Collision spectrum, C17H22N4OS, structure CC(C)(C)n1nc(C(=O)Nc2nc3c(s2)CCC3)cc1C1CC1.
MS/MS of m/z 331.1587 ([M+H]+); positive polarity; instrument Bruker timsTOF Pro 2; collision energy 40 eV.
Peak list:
77.039 (7), 135.056 (100, C7H7N2O+), 141.049 (54, C6H9N2S+), 143.045 (3), 257.086 (15, C13H13N4S+), 275.096 (10, C13H15N4OS+)
CCS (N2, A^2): 185.6
